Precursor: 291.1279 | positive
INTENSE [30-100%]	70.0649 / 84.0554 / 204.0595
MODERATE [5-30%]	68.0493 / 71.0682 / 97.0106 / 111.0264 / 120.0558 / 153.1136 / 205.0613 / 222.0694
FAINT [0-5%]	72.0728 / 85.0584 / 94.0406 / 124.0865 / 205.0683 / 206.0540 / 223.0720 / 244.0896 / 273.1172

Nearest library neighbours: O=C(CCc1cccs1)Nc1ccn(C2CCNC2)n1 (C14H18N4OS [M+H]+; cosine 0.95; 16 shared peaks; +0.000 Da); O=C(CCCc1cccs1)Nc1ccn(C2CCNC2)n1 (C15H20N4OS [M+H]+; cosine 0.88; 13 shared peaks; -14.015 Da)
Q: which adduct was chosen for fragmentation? [M+H]+
From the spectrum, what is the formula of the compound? C14H18N4OS
Give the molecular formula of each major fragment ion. 204.0595 C10H10N3S+; 84.0554 C3H6N3+; 70.0649 C4H8N+
What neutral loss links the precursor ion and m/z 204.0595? C4H9NO
double_bond_equivalents: 8
What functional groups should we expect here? amide; secondary amine; pyrrolidine; thiophene; pyrazole
2D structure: O=C(CCc1ccsc1)Nc1ccn(C2CCNC2)n1
MS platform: Bruker timsTOF Pro 2
CE: 40 eV
CCS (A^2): 166.9
